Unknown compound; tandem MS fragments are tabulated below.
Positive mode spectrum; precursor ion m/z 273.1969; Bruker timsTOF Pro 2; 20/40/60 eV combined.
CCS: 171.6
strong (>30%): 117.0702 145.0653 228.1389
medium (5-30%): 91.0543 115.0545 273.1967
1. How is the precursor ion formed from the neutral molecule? [M+H]+
2. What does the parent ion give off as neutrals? C2H7N (dimethylamine or ethylamine) to 228.1389
3. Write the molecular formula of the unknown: C17H24N2O
4. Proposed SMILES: N(CC(C1CC1)N(C)C)C(=O)c1ccc2c(c1)CCC2
